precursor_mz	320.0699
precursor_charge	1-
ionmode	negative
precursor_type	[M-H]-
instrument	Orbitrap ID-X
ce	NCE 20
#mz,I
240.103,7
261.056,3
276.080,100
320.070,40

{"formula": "C16H16ClNO4", "groups": "carboxylic acid; ester; benzene ring; aryl chloride", "smiles": "CCOC(=O)c1cc(-c2cc(Cl)ccc2C(=O)O)n(C)c1C", "name": "4-Chloro-2-(4-(ethoxycarbonyl)-1,5-dimethyl-1H-pyrrol-2-yl)benzoic acid"}
